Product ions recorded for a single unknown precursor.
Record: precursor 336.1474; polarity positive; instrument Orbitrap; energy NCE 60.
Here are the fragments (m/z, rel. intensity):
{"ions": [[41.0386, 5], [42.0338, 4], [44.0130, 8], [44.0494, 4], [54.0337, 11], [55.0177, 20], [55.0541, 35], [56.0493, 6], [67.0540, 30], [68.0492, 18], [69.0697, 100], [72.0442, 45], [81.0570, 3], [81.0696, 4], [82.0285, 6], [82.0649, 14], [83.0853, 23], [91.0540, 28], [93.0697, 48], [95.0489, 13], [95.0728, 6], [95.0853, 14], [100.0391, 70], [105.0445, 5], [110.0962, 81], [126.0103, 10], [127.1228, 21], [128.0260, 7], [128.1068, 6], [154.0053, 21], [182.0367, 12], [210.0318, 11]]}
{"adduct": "[M+H]+", "neutral_mass": "335.1401", "precursor_ion": "C17H23ClN3O2+", "formula": "C17H22ClN3O2", "groups": "amide, benzene ring, aryl chloride", "smiles": "c1cccc(NC(=O)CCC(=O)NN=C2CCCC2CC)c1Cl"}
